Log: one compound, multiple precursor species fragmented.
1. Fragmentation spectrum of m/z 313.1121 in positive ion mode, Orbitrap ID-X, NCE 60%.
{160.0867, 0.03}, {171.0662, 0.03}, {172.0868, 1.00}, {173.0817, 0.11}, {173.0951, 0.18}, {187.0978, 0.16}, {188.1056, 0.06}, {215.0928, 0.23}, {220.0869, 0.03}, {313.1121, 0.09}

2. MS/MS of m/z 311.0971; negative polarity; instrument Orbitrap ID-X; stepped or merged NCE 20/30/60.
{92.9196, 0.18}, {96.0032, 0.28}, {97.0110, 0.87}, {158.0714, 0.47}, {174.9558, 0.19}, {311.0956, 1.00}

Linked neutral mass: 312.1048 from 313.1121 as [M+H]+, 312.1044 from 311.0971 as [M-H]-
Give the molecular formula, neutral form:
C16H16N4OS
Major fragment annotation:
from the [M+H]+ precursor, 215.0928 C11H11N4O+; 188.1056 C10H12N4+; 187.0978 C10H11N4+; 173.0817 C9H9N4+; 172.0868 C10H10N3+
SMILES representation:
Cn1nc(-c2ccncc2)cc1CNC(=O)Cc1cccs1
